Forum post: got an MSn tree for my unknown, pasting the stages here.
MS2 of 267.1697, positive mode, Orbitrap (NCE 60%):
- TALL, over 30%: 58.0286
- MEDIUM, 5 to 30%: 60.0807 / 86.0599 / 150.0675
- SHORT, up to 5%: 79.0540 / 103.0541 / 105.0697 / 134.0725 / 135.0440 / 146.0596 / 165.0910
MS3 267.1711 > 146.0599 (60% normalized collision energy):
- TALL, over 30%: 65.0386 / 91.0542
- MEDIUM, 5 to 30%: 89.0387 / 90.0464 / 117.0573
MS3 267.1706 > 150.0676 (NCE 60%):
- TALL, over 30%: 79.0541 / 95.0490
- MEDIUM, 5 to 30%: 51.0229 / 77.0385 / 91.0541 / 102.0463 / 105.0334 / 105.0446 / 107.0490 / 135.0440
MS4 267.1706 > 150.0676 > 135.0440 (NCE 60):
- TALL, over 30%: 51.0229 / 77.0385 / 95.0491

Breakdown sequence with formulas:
C14H23N2O3+ -(C5H15NO2)-> C9H8NO+
C14H23N2O3+ -(C5H13N2O)-> C9H10O2+ -(CH3)-> C8H7O2+
ADDUCT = [M+H]+
FORMULA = C14H22N2O3
SMILES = CCN(C)C(=O)NCCc1ccc(OC)c(OC)c1
